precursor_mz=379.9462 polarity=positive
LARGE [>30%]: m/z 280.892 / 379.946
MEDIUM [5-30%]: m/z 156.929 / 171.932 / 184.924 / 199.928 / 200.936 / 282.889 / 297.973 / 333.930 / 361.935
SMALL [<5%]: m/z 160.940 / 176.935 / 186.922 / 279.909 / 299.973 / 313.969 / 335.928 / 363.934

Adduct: [M+H]+
Formula: C9H7BrFN5O4S
Smiles: Cn1nnc(NS(=O)(=O)c2cc(Br)cc(C(=O)O)c2F)n1
Instrument: Bruker timsTOF Pro 2
Collision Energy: stepped 20/40/60 eV
Ccs: 175.4
